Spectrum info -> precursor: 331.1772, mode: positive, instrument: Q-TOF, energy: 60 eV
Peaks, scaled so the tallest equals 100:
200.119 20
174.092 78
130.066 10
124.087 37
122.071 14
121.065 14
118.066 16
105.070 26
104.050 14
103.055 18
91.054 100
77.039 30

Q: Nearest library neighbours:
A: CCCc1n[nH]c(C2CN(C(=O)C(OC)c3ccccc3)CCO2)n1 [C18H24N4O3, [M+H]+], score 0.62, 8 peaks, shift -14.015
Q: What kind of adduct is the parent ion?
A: [M+H]+
Q: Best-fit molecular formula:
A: C17H22N4O3
Q: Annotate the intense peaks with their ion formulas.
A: 174.092 C11H12NO+, 124.087 C6H10N3+, 105.070 C8H9+, 91.054 C7H7+, 77.039 C6H5+
Q: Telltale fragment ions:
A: 91.054 = benzyl/tropylium; 77.039 = phenyl
Q: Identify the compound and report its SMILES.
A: CCc1n[nH]c(C2CN(C(=O)C(OC)c3ccccc3)CCO2)n1
Q: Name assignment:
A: 1-[2-(3-ethyl-1H-1,2,4-triazol-5-yl)morpholin-4-yl]-2-methoxy-2-phenylethan-1-one
